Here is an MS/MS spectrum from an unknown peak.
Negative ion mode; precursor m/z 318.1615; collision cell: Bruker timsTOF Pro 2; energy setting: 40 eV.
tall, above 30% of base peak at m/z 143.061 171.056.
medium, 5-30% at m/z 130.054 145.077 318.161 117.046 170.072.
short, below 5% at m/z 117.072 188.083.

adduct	[M-H]-
formula	C20H21N3O
smiles	O=C(CCc1nc2ccccc2[nH]1)NCC1(c2ccccc2)CC1
